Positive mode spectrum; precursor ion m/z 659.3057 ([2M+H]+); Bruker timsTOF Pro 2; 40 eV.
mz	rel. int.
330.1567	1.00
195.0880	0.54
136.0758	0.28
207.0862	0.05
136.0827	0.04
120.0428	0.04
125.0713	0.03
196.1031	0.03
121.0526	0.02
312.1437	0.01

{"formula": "C16H19N5O3", "fragments": "330.1567 C16H20N5O3+, 195.0880 C8H11N4O2+, 136.0758 C8H10NO+, 120.0428 C7H6NO+", "smiles": "COc1ccccc1N1CC(C(=O)Nc2nnn(C)c2C)CC1=O", "name": "N-(1,5-dimethyl-1H-1,2,3-triazol-4-yl)-1-(2-methoxyphenyl)-5-oxopyrrolidine-3-carboxamide"}
